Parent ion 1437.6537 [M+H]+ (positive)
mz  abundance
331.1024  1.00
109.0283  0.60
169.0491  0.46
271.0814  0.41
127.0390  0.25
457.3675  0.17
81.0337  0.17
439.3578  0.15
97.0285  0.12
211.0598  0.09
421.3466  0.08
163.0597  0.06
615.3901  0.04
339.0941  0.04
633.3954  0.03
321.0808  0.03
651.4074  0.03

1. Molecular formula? C67H104O33
2. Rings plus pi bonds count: 16
3. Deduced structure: CC(=O)OCC1OC(OC2C(O)COC(OC3C(O)C(C)(C)CC4C5=CCC6C7(C)CCC(OC8OC(C(=O)O)C(O)C(O)C8OC8OC(CO)C(O)C(O)C8OC8OC(CO)C(O)C(O)C8O)C(C)(CO)C7CCC6(C)C5(C)CCC43C)C2O)C(OC(C)=O)C(OC(C)=O)C1OC(C)=O
4. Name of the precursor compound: soyasaponin Ab
5. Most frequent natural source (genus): Glycine
6. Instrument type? Orbitrap ID-X
7. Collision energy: NCE 15/20/60 merged
